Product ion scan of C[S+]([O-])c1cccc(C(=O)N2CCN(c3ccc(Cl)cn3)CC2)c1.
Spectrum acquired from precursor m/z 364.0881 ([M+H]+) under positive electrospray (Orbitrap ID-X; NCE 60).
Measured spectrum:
96.003 3 C5H4S+
104.026 6
123.998 3
142.008 11
151.993 100
153.021 3 C7H6ClN2+
167.016 13 C8H7O2S+
195.035 3
